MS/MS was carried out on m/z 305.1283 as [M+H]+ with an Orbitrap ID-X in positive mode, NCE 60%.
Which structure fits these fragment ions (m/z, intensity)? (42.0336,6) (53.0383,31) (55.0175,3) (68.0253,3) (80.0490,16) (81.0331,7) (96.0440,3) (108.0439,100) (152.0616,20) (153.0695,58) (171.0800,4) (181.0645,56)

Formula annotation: C19H16N2O2. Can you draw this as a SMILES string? c1ccoc1C(C)=NNC(=O)c1ccc(-c2ccccc2)cc1. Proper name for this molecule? N'-[1-(2-furyl)ethylidene][1,1'-biphenyl]-4-carbohydrazide.
